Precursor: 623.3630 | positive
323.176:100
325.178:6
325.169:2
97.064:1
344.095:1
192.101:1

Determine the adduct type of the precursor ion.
[2M+Na]+
Which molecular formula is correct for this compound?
C15H28N2O2S
Which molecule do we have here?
2,2-dimethyl-N-[4-(oxolan-2-yl)butan-2-yl]thiomorpholine-4-carboxamide
Give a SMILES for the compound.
CC1(C)CN(C(=O)NC(C)CCC2CCCO2)CCS1
Instrument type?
Bruker timsTOF Pro 2
Energy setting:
stepped 20/40/60 eV
Collision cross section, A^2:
247.1
